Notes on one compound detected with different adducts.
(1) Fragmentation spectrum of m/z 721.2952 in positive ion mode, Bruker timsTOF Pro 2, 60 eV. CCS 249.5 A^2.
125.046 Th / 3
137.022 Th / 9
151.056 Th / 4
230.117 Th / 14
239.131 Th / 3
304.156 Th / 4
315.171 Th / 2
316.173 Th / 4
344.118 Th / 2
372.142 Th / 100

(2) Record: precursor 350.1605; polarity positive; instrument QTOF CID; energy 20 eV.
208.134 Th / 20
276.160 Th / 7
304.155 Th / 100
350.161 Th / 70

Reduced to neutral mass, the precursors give 349.1530 from 721.2952 as [2M+Na]+, 349.1532 from 350.1605 as [M+H]+.
Formula: C18H23NO6
Fragments: from the [2M+Na]+ precursor, 372.142 C18H23NNaO6+; 304.156 C17H22NO4+; 230.117 C14H16NO2+; 137.022 C7H5O3+
Smiles: CCCN(CC1COc2ccccc2O1)C(=O)C1CCC(C(=O)O)O1
Name: rac-(2R,5S)-5-{[(2,3-dihydro-1,4-benzodioxin-2-yl)methyl](propyl)carbamoyl}oxolane-2-carboxylic acid
